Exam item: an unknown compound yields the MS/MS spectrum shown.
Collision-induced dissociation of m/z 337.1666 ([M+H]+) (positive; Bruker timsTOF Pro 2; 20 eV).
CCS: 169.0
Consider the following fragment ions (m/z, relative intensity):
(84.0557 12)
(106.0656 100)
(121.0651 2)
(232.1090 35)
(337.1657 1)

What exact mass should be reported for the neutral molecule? 336.1586
Molecular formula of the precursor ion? C19H21N4O2+
What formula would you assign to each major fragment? 232.1090 C12H14N3O2+, 106.0656 C7H8N+, 84.0557 C3H6N3+
Assign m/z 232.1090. C12H14N3O2+
Which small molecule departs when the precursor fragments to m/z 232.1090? C7H7N
Based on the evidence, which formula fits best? C19H20N4O2
In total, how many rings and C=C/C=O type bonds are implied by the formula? 12
Anyone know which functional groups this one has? amide; methoxy; benzene ring; pyridine; pyrazole
Assigned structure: COc1ccccc1CC(=O)Nc1ccn(CCc2ccncc2)n1
